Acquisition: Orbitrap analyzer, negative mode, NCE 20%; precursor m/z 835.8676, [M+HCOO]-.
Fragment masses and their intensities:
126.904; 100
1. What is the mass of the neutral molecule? 790.8698
2. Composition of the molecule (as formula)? C18H24I3N3O8
3. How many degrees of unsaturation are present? 7
4. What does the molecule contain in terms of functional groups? amide; alcohol; benzene ring
5. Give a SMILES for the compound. CC(=O)N(CC(O)CO)c1c(I)c(C(=O)NCCO)c(I)c(C(=O)NCC(O)CO)c1I
6. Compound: ioxilan
